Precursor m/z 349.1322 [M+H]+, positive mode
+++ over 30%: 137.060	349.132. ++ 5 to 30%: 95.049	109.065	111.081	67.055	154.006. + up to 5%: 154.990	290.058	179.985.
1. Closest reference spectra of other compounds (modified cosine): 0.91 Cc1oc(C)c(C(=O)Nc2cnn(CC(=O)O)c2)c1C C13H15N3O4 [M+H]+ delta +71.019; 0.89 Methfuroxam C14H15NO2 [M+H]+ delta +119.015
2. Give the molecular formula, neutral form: C18H21ClN2O3
3. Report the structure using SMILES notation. CCCNC(=O)c1ccc(NC(=O)c2c(C)oc(C)c2C)cc1Cl
4. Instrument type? Bruker timsTOF Pro 2
5. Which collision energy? 20/40/60 eV combined
6. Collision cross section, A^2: 190.8
